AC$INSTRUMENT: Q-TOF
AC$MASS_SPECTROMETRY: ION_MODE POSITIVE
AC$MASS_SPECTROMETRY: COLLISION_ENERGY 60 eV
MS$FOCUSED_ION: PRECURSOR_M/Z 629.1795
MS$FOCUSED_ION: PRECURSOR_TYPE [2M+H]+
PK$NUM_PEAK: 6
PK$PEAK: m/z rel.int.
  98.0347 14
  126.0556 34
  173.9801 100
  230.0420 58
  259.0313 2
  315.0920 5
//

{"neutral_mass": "314.0871", "formula": "C12H18N4O2S2", "smiles": "CC(C)(C)Nc1nnc(SCC(=O)N2CCCC2=O)s1"}
